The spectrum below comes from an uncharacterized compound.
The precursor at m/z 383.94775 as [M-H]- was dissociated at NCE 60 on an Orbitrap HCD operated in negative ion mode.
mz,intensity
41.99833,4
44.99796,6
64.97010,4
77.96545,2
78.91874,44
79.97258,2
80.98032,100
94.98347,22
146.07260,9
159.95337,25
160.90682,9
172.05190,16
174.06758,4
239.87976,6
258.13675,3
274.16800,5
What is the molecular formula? C13H12BrN3O2S2. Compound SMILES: O=S(=O)(NCCc1c[nH]c2ncccc12)c1ccc(Br)s1. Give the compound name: 5-BROMO-N-(2-{1H-PYRROLO[2,3-B]PYRIDIN-3-YL}ETHYL)THIOPHENE-2-SULFONAMIDE.
